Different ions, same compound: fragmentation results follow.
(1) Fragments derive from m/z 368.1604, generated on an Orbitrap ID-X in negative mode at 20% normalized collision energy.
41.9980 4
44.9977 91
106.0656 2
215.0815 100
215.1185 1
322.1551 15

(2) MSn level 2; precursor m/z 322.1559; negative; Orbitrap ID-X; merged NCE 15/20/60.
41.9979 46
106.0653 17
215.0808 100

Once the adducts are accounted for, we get 323.1622 from 368.1604 as [M+HCOO]-; 323.1632 from 322.1559 as [M-H]-.
Molecular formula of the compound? C19H21N3O2. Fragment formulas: from the [M+HCOO]- precursor, 322.1551 C19H20N3O2-; 215.0815 C12H11N2O2-; 41.9980 CNO-. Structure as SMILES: c1(NC(=O)NCC(O)c2ccc3c(ccn3C)c2)ccccc1C.
